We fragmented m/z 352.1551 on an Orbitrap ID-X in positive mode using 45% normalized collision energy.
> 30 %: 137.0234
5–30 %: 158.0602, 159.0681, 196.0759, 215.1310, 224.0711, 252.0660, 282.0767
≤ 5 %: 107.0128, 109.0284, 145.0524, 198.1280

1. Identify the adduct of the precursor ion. [M+H]+
2. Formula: C21H21NO4
3. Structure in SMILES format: CCCCCN1C(=O)C2(COc3cc4c(cc32)OCO4)c2ccccc21
